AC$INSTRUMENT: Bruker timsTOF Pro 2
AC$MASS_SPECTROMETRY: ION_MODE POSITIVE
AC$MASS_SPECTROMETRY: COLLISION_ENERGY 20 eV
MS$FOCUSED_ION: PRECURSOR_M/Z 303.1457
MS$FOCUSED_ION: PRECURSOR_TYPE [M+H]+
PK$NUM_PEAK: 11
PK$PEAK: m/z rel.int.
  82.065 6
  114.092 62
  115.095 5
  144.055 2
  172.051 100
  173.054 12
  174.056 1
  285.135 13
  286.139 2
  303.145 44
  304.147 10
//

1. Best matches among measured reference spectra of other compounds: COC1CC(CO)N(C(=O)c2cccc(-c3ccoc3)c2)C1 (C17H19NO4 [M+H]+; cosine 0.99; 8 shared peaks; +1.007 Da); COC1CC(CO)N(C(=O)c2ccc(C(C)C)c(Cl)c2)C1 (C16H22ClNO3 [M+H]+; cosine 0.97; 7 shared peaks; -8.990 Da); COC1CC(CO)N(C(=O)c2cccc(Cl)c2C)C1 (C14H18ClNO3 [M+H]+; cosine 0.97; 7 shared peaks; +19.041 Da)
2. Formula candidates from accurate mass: C15H18N4O3 (+1.8 ppm), C15H26O2S2 (+3.3 ppm), C14H23ClN2O3 (-4.3 ppm), C9H20F2N4O5 (-5.8 ppm), C15H18F4N2 (-7.2 ppm); 33 CHNOPSFCl formulas within 10 ppm
3. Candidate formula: C15H18N4O3
4. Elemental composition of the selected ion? C15H19N4O3+
5. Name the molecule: [(2S,4S)-4-methoxy-1-[3-(1H-1,2,4-triazol-5-yl)benzoyl]pyrrolidin-2-yl]methanol
6. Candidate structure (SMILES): COC1CC(CO)N(C(=O)c2cccc(-c3ncn[nH]3)c2)C1
